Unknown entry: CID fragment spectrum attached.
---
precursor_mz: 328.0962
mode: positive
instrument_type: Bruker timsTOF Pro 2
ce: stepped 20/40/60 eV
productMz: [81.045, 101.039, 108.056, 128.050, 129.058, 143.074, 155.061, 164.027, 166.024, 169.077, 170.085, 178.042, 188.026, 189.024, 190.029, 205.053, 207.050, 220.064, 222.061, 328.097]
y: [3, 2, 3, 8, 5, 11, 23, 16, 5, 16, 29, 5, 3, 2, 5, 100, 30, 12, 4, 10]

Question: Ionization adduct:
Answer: [M+H]+
Question: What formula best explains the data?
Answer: C16H14ClN5O
Question: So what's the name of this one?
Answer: N-[(4-chlorophenyl)(1-methyl-1H-pyrazol-3-yl)methyl]pyridazine-4-carboxamide
Question: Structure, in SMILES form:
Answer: Cn1ccc(C(NC(=O)c2ccnnc2)c2ccc(Cl)cc2)n1
